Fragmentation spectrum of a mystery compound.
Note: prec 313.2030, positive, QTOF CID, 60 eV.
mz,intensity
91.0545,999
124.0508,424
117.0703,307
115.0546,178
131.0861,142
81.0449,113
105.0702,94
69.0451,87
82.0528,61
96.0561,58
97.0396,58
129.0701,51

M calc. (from [M+H]+): 313.2030 - 1.0073 = 312.1957 Da
Considering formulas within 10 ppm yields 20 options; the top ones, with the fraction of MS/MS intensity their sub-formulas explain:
C15H25FN4O2 -1.4 ppm, 91%
C18H24N4O +2.3 ppm, 100%
C11H21FN10 +7.2 ppm, 81%
C15H28N4OS -8.5 ppm, 91%
Looks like C18H24N4O is the answer: fragments fit, +2.3 ppm, RDBE 9.
Sub-formulas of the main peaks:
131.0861 C10H11+, loss of C8H14N4O
124.0508 C5H6N3O+, loss of C13H19N
117.0703 C9H9+, loss of C9H16N4O
115.0546 C9H7+, loss of C9H18N4O
105.0702 C8H9+, loss of C10H16N4O
91.0545 C7H7+, loss of C11H18N4O; benzyl/tropylium
81.0449 C4H5N2+, loss of C14H20N2O
Formula C18H24N4O - structure Cn1cc(NC(=O)N2CCCCC2CCc2ccccc2)cn1.
